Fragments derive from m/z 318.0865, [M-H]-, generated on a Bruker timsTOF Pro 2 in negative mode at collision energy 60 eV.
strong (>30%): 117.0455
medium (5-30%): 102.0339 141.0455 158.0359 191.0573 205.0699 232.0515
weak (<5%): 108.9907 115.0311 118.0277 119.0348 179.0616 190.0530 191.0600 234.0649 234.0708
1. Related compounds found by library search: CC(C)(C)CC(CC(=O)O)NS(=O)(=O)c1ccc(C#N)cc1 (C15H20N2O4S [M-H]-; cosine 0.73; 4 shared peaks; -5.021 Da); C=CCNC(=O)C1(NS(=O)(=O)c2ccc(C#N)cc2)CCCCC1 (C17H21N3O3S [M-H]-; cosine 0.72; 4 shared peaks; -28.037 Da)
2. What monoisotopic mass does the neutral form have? 319.0932
3. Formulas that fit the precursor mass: C16H12F3N3O (+1.7 ppm), C7H19Cl2N7O3 (+3.6 ppm), C8H22N3O6PS (-9.1 ppm); 61 CHNOPSFCl formulas within 10 ppm
4. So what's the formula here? C16H12F3N3O
5. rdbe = 11
6. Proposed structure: O=C(CC(F)(F)F)Nc1ccc(-n2ncc3ccccc32)cc1
